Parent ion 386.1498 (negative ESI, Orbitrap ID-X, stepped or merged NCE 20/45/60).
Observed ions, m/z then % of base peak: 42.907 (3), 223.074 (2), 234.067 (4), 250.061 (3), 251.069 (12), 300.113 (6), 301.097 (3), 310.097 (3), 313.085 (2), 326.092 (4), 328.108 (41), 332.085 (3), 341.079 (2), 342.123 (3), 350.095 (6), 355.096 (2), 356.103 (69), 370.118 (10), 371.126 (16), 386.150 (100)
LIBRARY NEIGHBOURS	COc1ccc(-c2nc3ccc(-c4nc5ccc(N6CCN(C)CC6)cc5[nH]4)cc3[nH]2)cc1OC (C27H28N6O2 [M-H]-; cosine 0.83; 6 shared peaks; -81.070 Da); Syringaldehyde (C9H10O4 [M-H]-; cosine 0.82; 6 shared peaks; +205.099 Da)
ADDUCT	[M-H]-
FORMULA	C23H21N3O3
FRAGMENTS	371.126 C22H17N3O3-; 370.118 C22H16N3O3-; 356.103 C21H14N3O3-; 328.108 C20H14N3O2-; 326.092 C20H12N3O2-
NAME	APS-2-79
SMILES	c1(C)cc(Oc2ccccc2)ccc1Nc1ncnc2cc(OC)c(OC)cc12
